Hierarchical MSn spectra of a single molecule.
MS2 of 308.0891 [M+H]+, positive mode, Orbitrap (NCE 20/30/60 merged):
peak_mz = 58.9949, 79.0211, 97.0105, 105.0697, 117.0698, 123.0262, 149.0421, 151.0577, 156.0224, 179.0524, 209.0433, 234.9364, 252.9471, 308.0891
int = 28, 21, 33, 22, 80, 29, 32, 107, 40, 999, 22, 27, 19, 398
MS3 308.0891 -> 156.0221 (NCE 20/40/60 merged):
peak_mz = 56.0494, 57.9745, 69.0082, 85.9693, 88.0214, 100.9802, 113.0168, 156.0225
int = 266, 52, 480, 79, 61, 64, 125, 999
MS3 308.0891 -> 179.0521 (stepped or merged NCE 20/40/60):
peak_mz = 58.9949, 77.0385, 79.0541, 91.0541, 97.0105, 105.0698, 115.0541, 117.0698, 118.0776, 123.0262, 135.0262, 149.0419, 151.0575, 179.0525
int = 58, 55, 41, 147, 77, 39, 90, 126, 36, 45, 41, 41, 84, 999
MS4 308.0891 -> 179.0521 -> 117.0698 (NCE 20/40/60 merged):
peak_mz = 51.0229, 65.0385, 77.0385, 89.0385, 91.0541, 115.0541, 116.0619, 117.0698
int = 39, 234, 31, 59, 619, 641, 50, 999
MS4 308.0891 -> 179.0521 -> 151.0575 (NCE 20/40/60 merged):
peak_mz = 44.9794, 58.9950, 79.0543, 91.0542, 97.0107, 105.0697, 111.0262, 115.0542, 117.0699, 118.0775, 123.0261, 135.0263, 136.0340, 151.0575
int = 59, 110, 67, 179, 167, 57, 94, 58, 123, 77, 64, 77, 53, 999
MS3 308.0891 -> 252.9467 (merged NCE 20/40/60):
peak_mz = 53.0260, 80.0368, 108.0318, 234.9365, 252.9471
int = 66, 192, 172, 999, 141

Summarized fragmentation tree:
C14H18N3OS2+ -(C9H12S)-> C5H6N3OS+
C14H18N3OS2+ -(C4H7N3S)-> C10H11OS+ -(CH2OS)-> C9H9+
C14H18N3OS2+ -(C4H7N3S)-> C10H11OS+ -(CO)-> C9H11S+
Which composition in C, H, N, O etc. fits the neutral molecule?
C14H17N3OS2
Please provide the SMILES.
CCc1nnc(NC(=O)c2csc3c2CCC(C)C3)s1
